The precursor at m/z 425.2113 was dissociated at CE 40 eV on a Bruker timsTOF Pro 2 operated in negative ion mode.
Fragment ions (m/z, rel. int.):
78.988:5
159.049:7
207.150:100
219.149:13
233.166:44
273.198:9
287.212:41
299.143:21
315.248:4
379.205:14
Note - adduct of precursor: [M+HCOO]-. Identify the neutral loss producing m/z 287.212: C3H6O4S. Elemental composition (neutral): C20H32N2O3S. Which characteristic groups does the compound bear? amide; sulfone; tertiary amine. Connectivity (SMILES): C1(NC(=O)CN2CCS(=O)(=O)CC2C2CCC2)C2CC3CC(C2)CC1C3.
